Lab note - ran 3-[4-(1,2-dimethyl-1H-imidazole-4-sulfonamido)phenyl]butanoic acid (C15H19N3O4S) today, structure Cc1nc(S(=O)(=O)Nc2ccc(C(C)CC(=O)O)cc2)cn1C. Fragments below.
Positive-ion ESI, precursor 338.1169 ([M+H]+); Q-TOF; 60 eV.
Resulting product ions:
120.081 100 / 103.055 10 / 122.060 5 / 118.065 4 / 77.039 4 / 119.073 3 / 93.058 3 / 93.070 3 / 94.066 3
